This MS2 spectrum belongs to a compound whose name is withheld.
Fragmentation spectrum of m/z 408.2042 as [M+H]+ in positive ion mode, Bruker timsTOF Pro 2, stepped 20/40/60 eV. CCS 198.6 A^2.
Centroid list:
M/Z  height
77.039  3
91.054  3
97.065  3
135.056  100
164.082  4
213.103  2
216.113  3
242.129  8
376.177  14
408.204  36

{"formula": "C22H25N5O3", "smiles": "COC1(c2nc(Cc3ccccc3)no2)CCN(C(=O)c2n[nH]c3c2CCC3)CC1"}
